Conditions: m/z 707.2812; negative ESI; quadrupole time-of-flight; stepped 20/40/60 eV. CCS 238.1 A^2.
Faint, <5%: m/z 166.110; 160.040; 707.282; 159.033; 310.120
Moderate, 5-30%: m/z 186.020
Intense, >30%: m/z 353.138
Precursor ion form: [2M-H]-. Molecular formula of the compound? C17H18N6O3. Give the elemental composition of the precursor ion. C34H35N12O6-. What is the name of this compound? 3-(3-{4-[(1H-1,2,3,4-tetrazol-5-yl)methyl]piperidine-1-carbonyl}-1,2-oxazol-5-yl)phenol. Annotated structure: O=C(c1cc(-c2cccc(O)c2)on1)N1CCC(Cc2nnn[nH]2)CC1.
